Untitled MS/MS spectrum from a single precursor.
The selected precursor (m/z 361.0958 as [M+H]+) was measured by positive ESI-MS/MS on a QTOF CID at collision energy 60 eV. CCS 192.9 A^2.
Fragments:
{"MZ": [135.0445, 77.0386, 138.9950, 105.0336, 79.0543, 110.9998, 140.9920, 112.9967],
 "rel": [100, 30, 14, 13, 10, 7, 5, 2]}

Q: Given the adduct [M+H]+, what is the neutral mass? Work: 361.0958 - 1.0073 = 360.0885 Da.
Mass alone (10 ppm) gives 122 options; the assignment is C18H17ClN2O4, error +2.3 ppm, RDBE 11.
Reading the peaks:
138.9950 C7H4ClO+, loss of C11H14N2O3
135.0445 C8H7O2+, loss of C10H11ClN2O2; methylenedioxybenzyl or methoxybenzoyl
105.0336 C7H5O+, loss of C11H13ClN2O3; benzoyl
79.0543 C6H7+, loss of C12H11ClN2O4
77.0386 C6H5+, loss of C12H13ClN2O4; phenyl
Fragment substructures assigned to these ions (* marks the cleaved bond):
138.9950 *C(=O)c1ccc(Cl)cc1
135.0445 *Cc1ccc2c(c1)OCO2
105.0336 *C(=O)c1ccc(*)cc1
79.0543 *c1ccc(*)cc1
Conclusion: N-[(1,3-dioxaindan-5-yl)methyl]-3-[(4-chlorophenyl)formamido]propanamide, C18H17ClN2O4, O=C(CCNC(=O)c1ccc(Cl)cc1)NCc1ccc2c(c1)OCO2.
